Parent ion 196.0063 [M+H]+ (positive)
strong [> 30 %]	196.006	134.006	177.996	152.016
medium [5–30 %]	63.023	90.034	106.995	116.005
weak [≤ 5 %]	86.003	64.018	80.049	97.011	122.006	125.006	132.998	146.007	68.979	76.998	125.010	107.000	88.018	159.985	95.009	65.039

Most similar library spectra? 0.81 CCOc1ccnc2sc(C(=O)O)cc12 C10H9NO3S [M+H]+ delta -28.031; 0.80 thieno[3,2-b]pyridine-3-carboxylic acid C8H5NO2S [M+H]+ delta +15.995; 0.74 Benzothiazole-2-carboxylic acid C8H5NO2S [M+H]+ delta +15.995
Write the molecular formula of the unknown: C8H5NO3S
For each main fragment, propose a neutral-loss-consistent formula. 177.996 C8H4NO2S+; 152.016 C7H6NOS+; 134.006 C7H4NS+
What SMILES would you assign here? O=C(O)c1cc2cc[nH]c(=O)c2s1
Instrument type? Orbitrap ID-X, MSn scans merged into one pseudo-MS2
CE: stepped or merged NCE 20/40/45/60
